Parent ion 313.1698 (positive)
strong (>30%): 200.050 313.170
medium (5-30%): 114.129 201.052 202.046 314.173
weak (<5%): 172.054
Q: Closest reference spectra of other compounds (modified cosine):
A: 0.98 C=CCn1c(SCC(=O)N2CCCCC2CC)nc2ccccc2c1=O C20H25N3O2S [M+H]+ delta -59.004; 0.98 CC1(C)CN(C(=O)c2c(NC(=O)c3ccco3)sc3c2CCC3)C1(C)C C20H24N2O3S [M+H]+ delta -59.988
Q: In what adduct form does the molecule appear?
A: [M+H]+
Q: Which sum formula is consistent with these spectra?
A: C14H24N4O2S
Q: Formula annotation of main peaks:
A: 200.050 C7H10N3O2S+; 114.129 C7H16N+
Q: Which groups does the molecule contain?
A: amide; methoxy; thioether; piperidine
Q: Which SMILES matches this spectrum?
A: COCCn1cnnc1SCC(=O)N1C(C)CCCC1C
Q: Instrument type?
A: Bruker timsTOF Pro 2
Q: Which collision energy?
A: 20 eV
Q: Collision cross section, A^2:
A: 175.1
